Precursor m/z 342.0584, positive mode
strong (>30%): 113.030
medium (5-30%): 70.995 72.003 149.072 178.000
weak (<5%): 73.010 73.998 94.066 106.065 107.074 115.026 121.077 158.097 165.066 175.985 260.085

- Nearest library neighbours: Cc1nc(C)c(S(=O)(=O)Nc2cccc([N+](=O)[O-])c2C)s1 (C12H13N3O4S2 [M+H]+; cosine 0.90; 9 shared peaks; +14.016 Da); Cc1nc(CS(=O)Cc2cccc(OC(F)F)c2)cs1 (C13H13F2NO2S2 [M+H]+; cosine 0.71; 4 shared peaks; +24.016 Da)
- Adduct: [M+H]+
- Give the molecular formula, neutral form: C13H15N3O4S2
- Rings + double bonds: 8
- Annotation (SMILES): c1(C)nc(C)sc1S(=O)(=O)Nc1c(C)ccc([N+](=O)[O-])c1C
- MS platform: Bruker timsTOF Pro 2
- Which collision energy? 40 eV
- Collision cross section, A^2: 171.2
